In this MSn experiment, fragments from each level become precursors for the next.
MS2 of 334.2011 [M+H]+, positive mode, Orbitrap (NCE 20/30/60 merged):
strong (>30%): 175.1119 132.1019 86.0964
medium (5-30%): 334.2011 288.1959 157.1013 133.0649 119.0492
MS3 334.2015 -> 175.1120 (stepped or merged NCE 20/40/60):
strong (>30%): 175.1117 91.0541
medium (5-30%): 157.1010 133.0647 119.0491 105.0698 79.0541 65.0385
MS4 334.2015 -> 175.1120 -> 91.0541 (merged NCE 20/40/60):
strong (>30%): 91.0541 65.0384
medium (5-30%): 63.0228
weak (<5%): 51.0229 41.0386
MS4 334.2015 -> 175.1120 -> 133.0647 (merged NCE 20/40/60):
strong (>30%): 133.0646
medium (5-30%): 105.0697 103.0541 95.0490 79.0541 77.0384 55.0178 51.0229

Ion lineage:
C19H28NO4+ -(C7H13NO3)-> C12H15O+ -(C5H8O)-> C7H7+
C19H28NO4+ -(C7H13NO3)-> C12H15O+ -(C3H6)-> C9H9O+
Question: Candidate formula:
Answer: C19H27NO4
Question: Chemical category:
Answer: Organic acids and derivatives > Carboxylic acids and derivatives
Question: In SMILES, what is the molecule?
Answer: CCC(C)C(NC(=O)Cc1ccc2c(c1)CCC(C)(C)O2)C(=O)O
